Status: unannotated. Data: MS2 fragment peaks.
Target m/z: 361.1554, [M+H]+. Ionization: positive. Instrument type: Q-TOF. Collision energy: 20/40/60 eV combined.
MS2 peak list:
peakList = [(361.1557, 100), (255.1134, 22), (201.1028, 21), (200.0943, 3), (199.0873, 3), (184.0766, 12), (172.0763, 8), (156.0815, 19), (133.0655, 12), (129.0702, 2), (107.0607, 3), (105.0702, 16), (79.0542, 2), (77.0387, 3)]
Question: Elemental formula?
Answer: C22H20N2O3
Question: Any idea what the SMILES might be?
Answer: O=C(NCc1ccnc(Oc2ccccc2)c1)C1COc2ccccc2C1
